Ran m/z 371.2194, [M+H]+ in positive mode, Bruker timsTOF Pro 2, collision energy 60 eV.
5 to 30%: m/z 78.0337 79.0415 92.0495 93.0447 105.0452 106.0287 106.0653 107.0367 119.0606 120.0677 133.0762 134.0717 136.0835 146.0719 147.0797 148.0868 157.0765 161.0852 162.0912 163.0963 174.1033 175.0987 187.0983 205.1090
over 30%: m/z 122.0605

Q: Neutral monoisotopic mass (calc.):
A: 370.2117
Q: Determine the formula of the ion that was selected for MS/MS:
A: C19H27N6O2+
Q: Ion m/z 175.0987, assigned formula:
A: C9H11N4+
Q: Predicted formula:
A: C19H26N6O2
Q: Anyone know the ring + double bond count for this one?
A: 10
Q: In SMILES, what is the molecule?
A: N(Cc1cncc(OC)c1)C1CCN(c2nc(C(=O)NC)nc(C)c2C)C1
